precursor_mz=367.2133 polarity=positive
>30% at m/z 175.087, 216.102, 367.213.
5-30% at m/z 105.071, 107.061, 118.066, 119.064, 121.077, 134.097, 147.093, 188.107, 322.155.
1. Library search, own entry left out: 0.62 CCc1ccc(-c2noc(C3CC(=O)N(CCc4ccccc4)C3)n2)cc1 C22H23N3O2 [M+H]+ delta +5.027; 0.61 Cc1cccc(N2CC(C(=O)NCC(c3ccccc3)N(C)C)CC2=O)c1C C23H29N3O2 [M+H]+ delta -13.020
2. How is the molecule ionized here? [M+H]+
3. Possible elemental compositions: C21H26N4O2 (+1.2 ppm), C16H29F3N4S (-1.3 ppm), C18H27FN4O3 (-1.9 ppm), C19H31N2O3P (-3.3 ppm); 42 CHNOPSFCl formulas within 10 ppm
4. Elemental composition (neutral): C21H26N4O2
5. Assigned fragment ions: 216.102 C13H14NO2+, 175.087 C10H11N2O+, 134.097 C9H12N+
6. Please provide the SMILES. c1(CN(C)C)cc(C)cc(NC(=O)C2CC(=O)N(C)C2c2cccnc2)c1
7. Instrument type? Bruker timsTOF Pro 2
8. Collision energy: 20/40/60 eV combined
9. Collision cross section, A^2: 188.2
